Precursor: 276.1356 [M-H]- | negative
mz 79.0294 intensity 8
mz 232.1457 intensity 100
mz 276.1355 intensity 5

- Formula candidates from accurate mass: C14H19N3O3 (+0.8 ppm), C13H24ClNO3 (-5.8 ppm), C12H16FN7 (-8.1 ppm), C14H19F4N (-9.0 ppm); 12 CHNOPSFCl formulas within 10 ppm
- What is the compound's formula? C14H19N3O3
- Parent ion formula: C14H18N3O3-
- Give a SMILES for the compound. CC(NC(=O)c1cnc(C(=O)O)cn1)C1CCCCC1
- Instrument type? Bruker timsTOF Pro 2
- CE: stepped 20/40/60 eV
- CCS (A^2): 260.3
